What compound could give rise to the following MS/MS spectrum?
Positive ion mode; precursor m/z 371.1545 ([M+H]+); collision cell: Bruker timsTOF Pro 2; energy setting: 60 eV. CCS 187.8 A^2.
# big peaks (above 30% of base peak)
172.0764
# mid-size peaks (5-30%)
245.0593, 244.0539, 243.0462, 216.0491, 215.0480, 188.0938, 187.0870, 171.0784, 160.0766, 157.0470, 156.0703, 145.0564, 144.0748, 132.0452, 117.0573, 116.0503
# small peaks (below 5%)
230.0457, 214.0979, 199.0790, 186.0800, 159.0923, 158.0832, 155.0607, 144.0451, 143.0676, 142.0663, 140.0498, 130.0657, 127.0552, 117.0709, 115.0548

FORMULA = C19H22N4O2S
GROUPS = amide, methoxy, thioether, benzene ring, pyridine
SMILES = COc1ccc2c(C)cc3nnc(SCC(=O)NC(C)C4CC4)n3c2c1
